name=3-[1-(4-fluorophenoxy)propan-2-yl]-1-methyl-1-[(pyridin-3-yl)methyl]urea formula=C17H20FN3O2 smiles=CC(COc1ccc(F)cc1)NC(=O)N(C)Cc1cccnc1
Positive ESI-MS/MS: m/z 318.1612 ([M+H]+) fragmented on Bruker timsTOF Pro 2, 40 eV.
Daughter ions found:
MAJOR: m/z 92.050; 94.066
MODERATE: m/z 80.050; 108.069 [C6H8N2+]; 121.077 [C7H9N2+]; 123.092 [C7H11N2+]
MINOR: m/z 82.066; 107.061 [C6H7N2+]; 125.040 [C7H6FO+]; 149.071 [C8H9N2O+]; 206.129 [C11H16N3O+]
CCS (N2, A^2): 167.8
